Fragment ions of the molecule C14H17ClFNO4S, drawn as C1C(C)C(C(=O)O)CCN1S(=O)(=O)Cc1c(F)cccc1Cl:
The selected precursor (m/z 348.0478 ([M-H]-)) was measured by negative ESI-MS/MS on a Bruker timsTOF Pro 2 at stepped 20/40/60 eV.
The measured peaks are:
348.048:100[C14H16ClFNO4S-] 264.079:4 236.085:7 206.969:6[C7H5ClFO2S-] 204.954:3[C7H3ClFO2S-] 185.954:3[C7H3ClO2S-] 143.007:36[C7H5ClF-] 142.088:90[C7H12NO2-]
CCS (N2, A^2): 174.6
